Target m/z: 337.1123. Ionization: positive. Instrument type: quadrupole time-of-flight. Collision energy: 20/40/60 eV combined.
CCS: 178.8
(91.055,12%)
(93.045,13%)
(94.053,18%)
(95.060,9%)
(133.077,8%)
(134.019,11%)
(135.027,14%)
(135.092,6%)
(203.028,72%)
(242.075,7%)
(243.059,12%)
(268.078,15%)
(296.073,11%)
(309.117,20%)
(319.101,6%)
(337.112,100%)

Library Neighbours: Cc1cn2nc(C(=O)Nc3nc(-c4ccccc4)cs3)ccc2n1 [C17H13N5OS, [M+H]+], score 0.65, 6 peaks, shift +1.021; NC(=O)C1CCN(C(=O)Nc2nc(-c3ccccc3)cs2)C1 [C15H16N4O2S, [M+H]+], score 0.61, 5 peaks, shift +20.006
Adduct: [M+H]+
Formula: C18H16N4OS
Fragments: 319.101 C18H15N4S+, 309.117 C17H17N4S+, 296.073 C15H12N4OS+, 243.059 C13H11N2OS+, 203.028 C10H7N2OS+, 95.060 C5H7N2+, 94.053 C5H6N2+, 93.045 C5H5N2+
Name: 6-methyl-N-(4-phenyl-1,3-thiazol-2-yl)-N-(prop-2-en-1-yl)pyrimidine-4-carboxamide
Smiles: C=CCN(C(=O)c1cc(C)ncn1)c1nc(-c2ccccc2)cs1
